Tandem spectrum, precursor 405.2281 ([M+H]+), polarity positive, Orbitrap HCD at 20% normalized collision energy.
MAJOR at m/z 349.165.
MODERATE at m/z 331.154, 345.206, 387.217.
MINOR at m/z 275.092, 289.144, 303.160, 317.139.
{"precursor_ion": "C23H33O6+", "fragments": "349.165 C19H25O6+, 345.206 C21H29O4+, 331.154 C19H23O5+", "neutral_losses": "C4H8 (butene) to 349.165, C2H4O2 (acetic acid) to 345.206", "formula": "C23H32O6", "class": "1-benzopyrans", "groups": "carboxylic acid, ketone, phenol, methoxy, benzene ring, prenyl", "smiles": "CCCC(CC(=O)O)c1c(OC)c(CC=C(C)C)c(O)c2c1OC(C)C(C)C2=O"}
